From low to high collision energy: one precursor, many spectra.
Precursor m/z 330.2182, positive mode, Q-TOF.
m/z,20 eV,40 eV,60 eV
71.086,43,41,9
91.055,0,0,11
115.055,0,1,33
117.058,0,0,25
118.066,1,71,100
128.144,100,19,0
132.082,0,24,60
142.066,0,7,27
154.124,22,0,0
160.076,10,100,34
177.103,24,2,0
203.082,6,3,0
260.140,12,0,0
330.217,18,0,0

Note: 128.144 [C8H18N+] is the top peak at low CE, replaced by 118.066 [C8H8N+] once the energy is high.
Adduct: [M+H]+
Fragments: 260.140 C14H18N3O2+, 177.103 C10H13N2O+, 160.076 C10H10NO+, 154.124 C9H16NO+, 142.066 C10H8N+, 132.082 C9H10N+, 128.144 C8H18N+, 118.066 C8H8N+
Formula: C19H27N3O2
Smiles: CC(C)C(C)N(C(=O)NCC1CC(=O)Nc2ccccc21)C1CC1
Name: 3-cyclopropyl-3-(3-methylbutan-2-yl)-1-[(2-oxo-1,2,3,4-tetrahydroquinolin-4-yl)methyl]urea
